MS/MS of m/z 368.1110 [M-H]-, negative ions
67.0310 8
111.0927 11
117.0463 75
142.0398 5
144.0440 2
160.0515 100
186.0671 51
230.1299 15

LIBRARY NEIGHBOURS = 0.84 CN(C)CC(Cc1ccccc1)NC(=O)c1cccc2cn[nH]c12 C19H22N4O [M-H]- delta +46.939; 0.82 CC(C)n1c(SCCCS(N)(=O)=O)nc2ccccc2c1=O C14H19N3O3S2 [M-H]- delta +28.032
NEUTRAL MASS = 369.1181
FORMULA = C16H23N3O3S2
PRECURSOR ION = C16H22N3O3S2-
FRAGMENTS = 117.0463 C7H5N2-
RDBE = 7
GROUPS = sulfonamide, thioether, benzene ring, pyrimidine
SMILES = CC(C)CCn1c(SCCCS(N)(=O)=O)nc2ccccc2c1=O
INSTRUMENT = Bruker timsTOF Pro 2
COLLISION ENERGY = 60 eV
CCS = 186.9
